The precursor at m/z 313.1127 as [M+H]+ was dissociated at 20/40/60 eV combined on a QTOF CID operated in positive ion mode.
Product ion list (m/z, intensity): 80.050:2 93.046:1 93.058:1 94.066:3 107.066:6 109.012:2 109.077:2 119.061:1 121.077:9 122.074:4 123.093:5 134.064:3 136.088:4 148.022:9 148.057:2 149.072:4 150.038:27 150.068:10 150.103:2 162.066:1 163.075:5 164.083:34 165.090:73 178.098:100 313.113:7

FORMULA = C16H16N4OS
SMILES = C1c2cc(=O)n(C)nc2CCN1Cc1nc2ccccc2s1
